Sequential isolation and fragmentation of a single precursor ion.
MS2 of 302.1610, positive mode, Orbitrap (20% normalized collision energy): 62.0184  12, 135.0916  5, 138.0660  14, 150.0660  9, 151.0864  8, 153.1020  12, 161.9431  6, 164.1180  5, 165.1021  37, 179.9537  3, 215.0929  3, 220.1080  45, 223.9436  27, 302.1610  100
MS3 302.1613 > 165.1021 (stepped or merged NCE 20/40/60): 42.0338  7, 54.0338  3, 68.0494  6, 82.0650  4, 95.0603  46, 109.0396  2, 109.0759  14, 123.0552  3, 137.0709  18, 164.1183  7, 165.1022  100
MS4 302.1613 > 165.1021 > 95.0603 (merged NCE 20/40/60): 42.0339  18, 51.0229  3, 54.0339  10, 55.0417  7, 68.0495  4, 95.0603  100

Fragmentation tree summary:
C15H20N5O2+ -(C6H7N3O)-> C9H13N2O+ -(C4H6O)-> C5H7N2+
adduct: [M+H]+
formula: C15H19N5O2
smiles: c1cnnc(C)c1C(=O)NCC1(c2cnn(C)c2)CCCO1
